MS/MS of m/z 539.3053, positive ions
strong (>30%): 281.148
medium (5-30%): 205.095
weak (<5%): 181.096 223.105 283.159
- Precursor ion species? [2M+Na]+
- Neutral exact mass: 258.1580
- Candidate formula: C12H22N2O4
- Groups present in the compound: amide, alcohol, methoxy, pyrrolidine
- Give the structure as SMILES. COCC1(C(N)=O)CCCN1C(=O)CC(C)(C)O
- Which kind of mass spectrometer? Bruker timsTOF Pro 2
- Which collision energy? stepped 20/40/60 eV
- CCS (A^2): 223.5
